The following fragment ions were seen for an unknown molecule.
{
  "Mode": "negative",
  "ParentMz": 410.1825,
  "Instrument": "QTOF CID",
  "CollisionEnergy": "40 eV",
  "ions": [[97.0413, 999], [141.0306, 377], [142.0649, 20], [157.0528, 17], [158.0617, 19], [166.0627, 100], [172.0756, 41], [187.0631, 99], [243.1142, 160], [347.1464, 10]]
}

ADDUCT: [M-H]-
NEUTRAL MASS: 411.1907
PRECURSOR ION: C21H24N5O4-
FRAGMENTS: 243.1142 C14H15N2O2-, 166.0627 C7H8N3O2-, 97.0413 C4H5N2O-
FORMULA: C21H25N5O4
RDBE: 12
GROUPS: amide, methoxy, benzene ring, morpholine, imidazole, pyrazole
SMILES: COc1cccc(-n2nc(C)c(C3COCCN3C(=O)c3cn(C)c(=O)[nH]3)c2C)c1
